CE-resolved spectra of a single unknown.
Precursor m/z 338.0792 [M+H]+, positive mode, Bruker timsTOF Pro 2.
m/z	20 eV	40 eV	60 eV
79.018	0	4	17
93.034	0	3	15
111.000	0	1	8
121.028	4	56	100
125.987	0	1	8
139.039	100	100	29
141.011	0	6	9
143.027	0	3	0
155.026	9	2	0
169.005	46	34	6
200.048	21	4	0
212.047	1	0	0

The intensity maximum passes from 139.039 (C7H7O3+) at low energy to 121.028 (C7H5O2+) at high energy.
Q: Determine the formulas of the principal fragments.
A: 200.048 C9H11ClNO2+, 169.005 C8H6ClO2+, 139.039 C7H7O3+, 121.028 C7H5O2+, 93.034 C6H5O+, 79.018 C5H3O+
Q: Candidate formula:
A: C16H16ClNO5
Q: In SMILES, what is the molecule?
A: COc1cc(C(=O)N(C)Cc2cc(C(=O)O)c(C)o2)ccc1Cl
